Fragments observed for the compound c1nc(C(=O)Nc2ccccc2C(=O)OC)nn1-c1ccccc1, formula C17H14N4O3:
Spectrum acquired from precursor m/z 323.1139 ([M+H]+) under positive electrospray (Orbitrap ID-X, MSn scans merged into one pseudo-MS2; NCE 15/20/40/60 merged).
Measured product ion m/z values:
<mz>323.113 291.088 190.061 172.051 146.023 117.045 95.049 90.034 77.038 65.038</mz>
<relInt>37 999 515 76 406 57 22 150 37 45</relInt>
